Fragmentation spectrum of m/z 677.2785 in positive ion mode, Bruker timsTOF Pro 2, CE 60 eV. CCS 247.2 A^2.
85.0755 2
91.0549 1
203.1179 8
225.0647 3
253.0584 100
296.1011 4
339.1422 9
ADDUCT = [2M+H]+
FORMULA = C16H17F3N4O
FRAGMENTS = 339.1422 C16H18F3N4O+, 253.0584 C12H8F3N2O+, 203.1179 C12H15N2O+
RDBE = 9
SMILES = O=C(c1ccc(Cn2ccc(C(F)(F)F)n2)cc1)N1CCNCC1
